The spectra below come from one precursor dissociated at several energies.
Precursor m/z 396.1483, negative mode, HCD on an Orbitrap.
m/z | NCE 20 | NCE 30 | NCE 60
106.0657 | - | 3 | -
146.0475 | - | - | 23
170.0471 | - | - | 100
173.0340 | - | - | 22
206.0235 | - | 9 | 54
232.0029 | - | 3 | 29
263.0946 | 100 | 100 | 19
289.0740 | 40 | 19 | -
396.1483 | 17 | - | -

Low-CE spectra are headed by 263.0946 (C14H16ClN2O-); high-CE spectra are headed by 170.0471 (C10H6N2O-).
Question: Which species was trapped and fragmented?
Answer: [M-H]-
Question: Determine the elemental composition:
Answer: C22H24ClN3O2
Question: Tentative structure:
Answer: c1(Cl)ccc2c(c1)nc(CCC(=O)Nc1cccc(C)c1)c(=O)n2CC(C)C
Question: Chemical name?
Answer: 3-(7-chloro-4-isobutyl-3-oxo-3,4-dihydro-2-quinoxalinyl)-N-(3-methylphenyl)propanamide
